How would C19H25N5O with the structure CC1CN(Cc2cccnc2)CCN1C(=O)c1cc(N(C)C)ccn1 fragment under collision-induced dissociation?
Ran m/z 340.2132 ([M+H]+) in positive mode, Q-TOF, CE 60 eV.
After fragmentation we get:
79.0418 11 C5H5N+
80.0492 6 C5H6N+
81.0572 7 C5H7N+
92.0496 42 C6H6N+
94.0652 15 C6H8N+
106.0527 21 C6H6N2+
121.0766 100 C7H9N2+
148.0875 26 C8H10N3+
